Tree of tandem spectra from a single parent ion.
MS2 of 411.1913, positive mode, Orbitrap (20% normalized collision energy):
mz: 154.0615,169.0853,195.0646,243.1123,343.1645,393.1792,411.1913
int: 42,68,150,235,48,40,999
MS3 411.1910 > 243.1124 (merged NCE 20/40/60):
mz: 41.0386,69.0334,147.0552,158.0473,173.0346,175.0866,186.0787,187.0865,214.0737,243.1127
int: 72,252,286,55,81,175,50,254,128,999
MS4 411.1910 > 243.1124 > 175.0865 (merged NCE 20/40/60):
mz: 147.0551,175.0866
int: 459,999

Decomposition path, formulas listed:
C23H27N2O5+ -(C9H12O3)-> C14H15N2O2+ -(C4H4O)-> C10H11N2O+
Which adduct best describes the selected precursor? [M+H]+. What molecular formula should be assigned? C23H26N2O5. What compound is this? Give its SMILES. COc1cc(C(=O)Nc2ccc3c(c2)N(C(=O)C2CC2)CCC3)cc(OC)c1OC.
